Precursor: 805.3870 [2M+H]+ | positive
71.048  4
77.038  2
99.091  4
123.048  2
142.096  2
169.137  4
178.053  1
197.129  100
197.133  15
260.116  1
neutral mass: 402.1903
formula: C20H26N4O5
fragments: 197.129 C10H17N2O2+; 99.091 C5H11N2+; 71.048 C4H7O+
smiles: COc1ccc(OCc2noc(CN3CCN(C(=O)C4CCCO4)CC3)n2)cc1
name: 1-({3-[(4-methoxyphenoxy)methyl]-1,2,4-oxadiazol-5-yl}methyl)-4-(oxolane-2-carbonyl)piperazine
instrument: Bruker timsTOF Pro 2
collision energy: 60 eV
ccs: 271.0
